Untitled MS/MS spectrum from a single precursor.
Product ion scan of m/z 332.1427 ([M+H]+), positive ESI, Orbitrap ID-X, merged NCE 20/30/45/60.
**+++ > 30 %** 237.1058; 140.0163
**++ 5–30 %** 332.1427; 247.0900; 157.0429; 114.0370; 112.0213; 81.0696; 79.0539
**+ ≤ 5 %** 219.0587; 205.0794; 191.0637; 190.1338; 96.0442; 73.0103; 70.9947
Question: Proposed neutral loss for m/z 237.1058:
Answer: C5H5NO
Question: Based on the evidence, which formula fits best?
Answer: C17H21N3O2S
Question: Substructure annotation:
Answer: amide, pyridine, thiazole
Question: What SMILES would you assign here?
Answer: Cc1nc(C)c(C(=O)NC2CCC(Oc3ccccn3)CC2)s1
